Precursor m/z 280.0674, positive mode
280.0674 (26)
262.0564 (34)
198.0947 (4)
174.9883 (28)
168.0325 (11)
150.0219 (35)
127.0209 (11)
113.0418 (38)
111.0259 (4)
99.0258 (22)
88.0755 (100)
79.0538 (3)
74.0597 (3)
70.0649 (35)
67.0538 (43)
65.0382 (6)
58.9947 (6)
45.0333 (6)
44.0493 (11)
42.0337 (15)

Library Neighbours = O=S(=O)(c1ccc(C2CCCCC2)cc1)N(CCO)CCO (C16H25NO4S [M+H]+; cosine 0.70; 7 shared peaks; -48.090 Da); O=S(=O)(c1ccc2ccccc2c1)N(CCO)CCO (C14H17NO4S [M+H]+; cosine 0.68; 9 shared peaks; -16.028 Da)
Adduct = [M+H]+
Formula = C10H17NO4S2
Smiles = Cc1cc(S(=O)(=O)N(CCO)CCO)sc1C
Instrument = Orbitrap ID-X
Collision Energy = NCE 15/20/60 merged
